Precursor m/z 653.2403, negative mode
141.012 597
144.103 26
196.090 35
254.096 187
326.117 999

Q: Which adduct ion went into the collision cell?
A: [2M-H]-
Q: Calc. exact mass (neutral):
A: 327.1237
Q: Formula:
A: C16H22ClNO4
Q: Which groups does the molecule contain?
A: carboxylic acid; amide; benzene ring; aryl chloride
Q: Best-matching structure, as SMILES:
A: C(C)(C)CN(CCC(=O)O)C(=O)COc1cccc(Cl)c1C
Q: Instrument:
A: Bruker timsTOF Pro 2
Q: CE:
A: stepped 20/40/60 eV
Q: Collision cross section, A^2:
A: 253.8
